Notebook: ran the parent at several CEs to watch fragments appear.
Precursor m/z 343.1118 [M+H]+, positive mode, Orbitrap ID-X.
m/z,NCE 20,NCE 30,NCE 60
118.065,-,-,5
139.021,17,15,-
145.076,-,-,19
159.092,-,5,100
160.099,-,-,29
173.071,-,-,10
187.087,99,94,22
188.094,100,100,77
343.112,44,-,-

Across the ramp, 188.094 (C11H12N2O+) is the base peak at the low end and 159.092 (C10H11N2+) at the high end.
- Exercise: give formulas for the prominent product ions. 188.094 C11H12N2O+; 187.087 C11H11N2O+; 173.071 C10H9N2O+; 160.099 C10H12N2+; 159.092 C10H11N2+; 145.076 C9H9N2+; 139.021 C7H7OS+
- Molecular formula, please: C18H18N2O3S
- Propose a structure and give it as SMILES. C(c1nc2cc(C)c(C)cc2[nH]c1=O)S(=O)(=O)c1ccc(C)cc1
